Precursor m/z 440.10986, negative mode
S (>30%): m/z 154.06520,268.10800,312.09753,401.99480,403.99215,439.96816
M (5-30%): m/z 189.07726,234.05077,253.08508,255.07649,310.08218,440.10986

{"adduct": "[M+Cl]-", "neutral_mass": "405.1413", "candidate_formulas": "C17H29ClN3O2PS (-0.5 ppm), C14H32NO6PS2 (-1.0 ppm), C19H18F3N5O2 (-2.0 ppm), C15H29ClFNO6S (+4.1 ppm); 69 CHNOPSFCl formulas within 5 ppm", "formula": "C19H18F3N5O2", "fragments": "189.07726 C9H9N4O-", "smiles": "Cc1cc(C)n(-c2ccc(=O)n(CCNC(=O)c3cccc(C(F)(F)F)c3)n2)n1", "instrument": "Orbitrap ID-X", "collision_energy": "NCE 15/20/60 merged"}
